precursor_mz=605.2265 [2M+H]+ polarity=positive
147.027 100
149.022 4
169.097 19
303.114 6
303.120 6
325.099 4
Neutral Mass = 302.1089
Formula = C16H18N2O2S
Precursor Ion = C32H37N4O4S2+
Rdbe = 9
Smiles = CN1CC(C(=O)N(C)Cc2csc3ccccc23)CC1=O
Instrument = Bruker timsTOF Pro 2
Collision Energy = 40 eV
Ccs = 233.7
